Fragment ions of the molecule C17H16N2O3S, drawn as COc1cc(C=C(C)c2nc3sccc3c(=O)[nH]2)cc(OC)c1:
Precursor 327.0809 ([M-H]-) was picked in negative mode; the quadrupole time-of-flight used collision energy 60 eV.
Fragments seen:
over 30%	104.0501 / 128.0500 / 171.0324 / 172.0403 / 227.0278 / 296.0259 [C15H8N2O3S-]
5 to 30%	144.0451 / 145.0292 / 229.0433 / 251.0292 [C14H7N2OS-] / 252.0353 [C14H8N2OS-] / 253.0073 / 253.0439 [C14H9N2OS-] / 254.0157 / 255.0225 / 268.0314 [C14H8N2O2S-]
CCS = 187.3
